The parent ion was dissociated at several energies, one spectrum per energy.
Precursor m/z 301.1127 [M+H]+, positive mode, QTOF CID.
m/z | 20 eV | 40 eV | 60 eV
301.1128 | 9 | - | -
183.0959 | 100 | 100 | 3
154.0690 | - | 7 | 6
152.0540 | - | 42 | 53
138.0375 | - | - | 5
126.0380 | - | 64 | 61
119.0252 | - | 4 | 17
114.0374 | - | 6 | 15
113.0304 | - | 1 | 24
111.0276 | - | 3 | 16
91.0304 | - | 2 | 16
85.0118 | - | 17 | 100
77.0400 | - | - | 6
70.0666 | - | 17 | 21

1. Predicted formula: C15H16N4OS
2. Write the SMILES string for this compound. Cc1nc2c(s1)C(N(C)C(=O)c1ccc(C#N)[nH]1)CCC2
